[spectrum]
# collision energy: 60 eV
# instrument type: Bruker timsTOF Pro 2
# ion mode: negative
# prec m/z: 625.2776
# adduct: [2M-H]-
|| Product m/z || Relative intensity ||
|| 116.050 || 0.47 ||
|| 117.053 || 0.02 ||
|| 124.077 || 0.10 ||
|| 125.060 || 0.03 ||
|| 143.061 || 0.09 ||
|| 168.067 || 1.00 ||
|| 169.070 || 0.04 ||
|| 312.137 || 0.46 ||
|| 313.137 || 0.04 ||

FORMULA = C17H19N3O3
FRAGMENTS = 312.137 C17H18N3O3-; 168.067 C8H10NO3-; 143.061 C9H7N2-; 124.077 C7H10NO-
GROUPS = carboxylic acid; amide; benzene ring; pyrazole
SMILES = O=C(NC1CCC(C(=O)O)CC1)c1ccnn1-c1ccccc1
